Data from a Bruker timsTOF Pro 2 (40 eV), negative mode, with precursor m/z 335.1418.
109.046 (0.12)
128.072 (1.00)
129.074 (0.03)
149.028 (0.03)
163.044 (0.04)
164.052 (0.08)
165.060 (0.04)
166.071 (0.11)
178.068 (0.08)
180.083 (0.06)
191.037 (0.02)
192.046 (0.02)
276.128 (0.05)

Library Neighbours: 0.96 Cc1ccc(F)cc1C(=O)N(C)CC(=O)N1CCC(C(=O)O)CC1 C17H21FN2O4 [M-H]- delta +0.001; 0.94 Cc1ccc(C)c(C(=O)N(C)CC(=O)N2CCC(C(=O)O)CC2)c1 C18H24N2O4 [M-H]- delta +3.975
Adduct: [M-H]-
Formula: C17H21FN2O4
Precursor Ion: C17H20FN2O4-
Fragments: 164.052 C9H7FNO-; 128.072 C6H10NO2-; 109.046 C7H6F-
Smiles: Cc1cc(F)ccc1C(=O)N(C)CC(=O)N1CCC(C(=O)O)CC1
Name: 1-{2-[1-(4-fluoro-2-methylphenyl)-N-methylformamido]acetyl}piperidine-4-carboxylic acid
